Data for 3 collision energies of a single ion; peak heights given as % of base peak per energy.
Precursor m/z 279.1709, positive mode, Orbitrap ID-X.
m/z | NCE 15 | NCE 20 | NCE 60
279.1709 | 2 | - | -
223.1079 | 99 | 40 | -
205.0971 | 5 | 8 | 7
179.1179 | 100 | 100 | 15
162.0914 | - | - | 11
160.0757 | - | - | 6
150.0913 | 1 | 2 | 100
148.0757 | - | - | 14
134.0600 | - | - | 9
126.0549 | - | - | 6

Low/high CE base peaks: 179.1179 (C10H15N2O+) / 150.0913 (C9H12NO+).
adduct: [M+H]+
fragments: 223.1079 C11H15N2O3+; 179.1179 C10H15N2O+; 162.0914 C10H12NO+; 150.0913 C9H12NO+; 148.0757 C9H10NO+
formula: C15H22N2O3
smiles: CC(C)(C)OC(=O)N1CCCC(c2cccc(=O)[nH]2)C1
